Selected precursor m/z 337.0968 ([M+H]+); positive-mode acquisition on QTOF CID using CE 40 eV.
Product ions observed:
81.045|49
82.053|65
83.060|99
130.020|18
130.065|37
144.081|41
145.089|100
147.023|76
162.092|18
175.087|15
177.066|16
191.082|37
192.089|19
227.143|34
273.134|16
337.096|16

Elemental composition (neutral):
C14H16N4O4S
Predicted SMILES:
Cn1nccc1S(=O)(=O)N1CCCCc2cc([N+](=O)[O-])ccc21
Proper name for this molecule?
1-[(1-methyl-1H-pyrazol-5-yl)sulfonyl]-7-nitro-2,3,4,5-tetrahydro-1H-1-benzazepine
